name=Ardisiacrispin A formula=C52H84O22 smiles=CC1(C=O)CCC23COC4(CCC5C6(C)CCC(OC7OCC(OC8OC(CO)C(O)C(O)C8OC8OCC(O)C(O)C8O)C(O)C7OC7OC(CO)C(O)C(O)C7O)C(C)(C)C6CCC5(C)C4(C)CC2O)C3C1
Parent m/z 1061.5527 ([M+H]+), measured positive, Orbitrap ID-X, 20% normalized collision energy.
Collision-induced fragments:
97.0280: 19 (C5H5O2+)
115.0385: 28 (C5H7O3+)
133.0490: 30 (C5H9O4+)
145.0488: 21 (C6H9O4+)
229.0699: 16 (C10H13O6+)
259.0808: 34 (C11H15O7+)
265.0912: 27 (C10H17O8+)
295.1025: 100 (C11H19O9+)
419.3302: 17 (C30H43O+)
437.3415: 63 (C30H45O2+)
455.3518: 63 (C30H47O3+)
